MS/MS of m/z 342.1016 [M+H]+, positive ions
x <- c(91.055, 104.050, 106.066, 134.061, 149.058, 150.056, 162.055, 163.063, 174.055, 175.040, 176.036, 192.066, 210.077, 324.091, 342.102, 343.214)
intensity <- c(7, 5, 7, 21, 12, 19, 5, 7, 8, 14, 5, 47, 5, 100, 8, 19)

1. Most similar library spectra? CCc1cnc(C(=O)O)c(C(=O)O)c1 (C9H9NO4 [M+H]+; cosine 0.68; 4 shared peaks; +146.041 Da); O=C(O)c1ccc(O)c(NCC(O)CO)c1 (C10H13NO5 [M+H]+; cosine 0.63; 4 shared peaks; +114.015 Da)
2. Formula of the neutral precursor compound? C15H19NO6S
3. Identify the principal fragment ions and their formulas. 324.091 C15H18NO5S+; 192.066 C10H10NO3+; 175.040 C10H7O3+; 174.055 C10H8NO2+; 163.063 C9H9NO2+; 150.056 C8H8NO2+; 134.061 C8H8NO+; 106.066 C7H8N+
4. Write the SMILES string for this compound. COc1cc(NC(=O)CS(=O)(=O)C2CCCC2)ccc1C(=O)O
5. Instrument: Bruker timsTOF Pro 2
6. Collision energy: stepped 20/40/60 eV
7. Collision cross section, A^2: 183.4
